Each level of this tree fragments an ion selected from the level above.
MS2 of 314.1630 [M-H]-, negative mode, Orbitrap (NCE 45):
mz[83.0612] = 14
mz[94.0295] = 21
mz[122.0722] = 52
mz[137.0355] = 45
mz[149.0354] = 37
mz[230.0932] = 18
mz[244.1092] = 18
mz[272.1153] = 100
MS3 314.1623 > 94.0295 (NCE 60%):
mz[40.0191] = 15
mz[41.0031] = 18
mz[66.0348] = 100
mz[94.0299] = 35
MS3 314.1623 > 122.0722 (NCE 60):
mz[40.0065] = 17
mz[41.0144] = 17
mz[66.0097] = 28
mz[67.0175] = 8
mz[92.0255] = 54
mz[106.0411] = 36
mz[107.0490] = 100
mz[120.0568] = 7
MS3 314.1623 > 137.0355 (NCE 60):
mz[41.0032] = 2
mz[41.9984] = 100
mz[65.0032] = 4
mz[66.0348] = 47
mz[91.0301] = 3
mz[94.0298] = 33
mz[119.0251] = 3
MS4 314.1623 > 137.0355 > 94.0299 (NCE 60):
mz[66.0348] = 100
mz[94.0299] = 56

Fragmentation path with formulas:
C16H20N5O2- -(C11H16N4O)-> C5H4NO-
C16H20N5O2- -(C10H12N2O2)-> C6H8N3-
C16H20N5O2- -(C10H15N3)-> C6H5N2O2- -(CHNO)-> C5H4NO-
- Based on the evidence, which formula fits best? C16H21N5O2
- Structure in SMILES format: CC(C)n1cnnc1C1CCN(C(=O)c2cncc(O)c2)CC1
